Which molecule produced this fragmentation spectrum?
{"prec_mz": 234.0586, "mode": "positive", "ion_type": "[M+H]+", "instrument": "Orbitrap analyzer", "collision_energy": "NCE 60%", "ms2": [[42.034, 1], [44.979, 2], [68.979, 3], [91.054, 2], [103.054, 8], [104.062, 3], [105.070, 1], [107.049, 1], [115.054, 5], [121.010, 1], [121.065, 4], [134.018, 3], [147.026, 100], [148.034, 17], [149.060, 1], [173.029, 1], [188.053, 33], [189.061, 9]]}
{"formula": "C12H11NO2S", "smiles": "Cc1nc(-c2ccc(CC(=O)O)cc2)cs1"}
